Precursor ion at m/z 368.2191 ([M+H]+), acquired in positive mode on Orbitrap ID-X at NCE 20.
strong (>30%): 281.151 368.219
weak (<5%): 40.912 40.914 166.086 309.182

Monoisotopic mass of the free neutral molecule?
367.2121
m/z 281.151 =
C15H17N6+
Identify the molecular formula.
C19H25N7O
Substructures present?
alcohol; tertiary amine; benzene ring; piperazine; pyrazole; pyrimidine
Report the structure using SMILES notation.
Cn1ncc2c(NCc3ccccc3)nc(N3CCN(CCO)CC3)nc21
